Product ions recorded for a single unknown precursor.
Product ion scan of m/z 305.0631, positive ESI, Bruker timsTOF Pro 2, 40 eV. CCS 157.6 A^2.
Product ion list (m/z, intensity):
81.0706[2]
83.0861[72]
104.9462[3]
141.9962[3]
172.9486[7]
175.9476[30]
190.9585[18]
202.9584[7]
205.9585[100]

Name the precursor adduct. [M+H]+
Can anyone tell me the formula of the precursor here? C11H17N2O4S2+
Determine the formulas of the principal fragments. 205.9585 C5H4NO4S2+; 202.9584 C5H3N2O3S2+; 190.9585 C4H3N2O3S2+; 175.9476 C4H2NO3S2+; 83.0861 C6H11+
Assign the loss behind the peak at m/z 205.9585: C6H13N
Suggest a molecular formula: C11H16N2O4S2
Which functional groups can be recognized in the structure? ester, methoxy, sulfonamide, pyrrolidine
Tentative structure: COC(=O)c1nscc1S(=O)(=O)N1CCCC1(C)C
Library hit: methyl 4-[(2,2-dimethylpyrrolidin-1-yl)sulfonyl]-1,2-thiazole-3-carboxylate
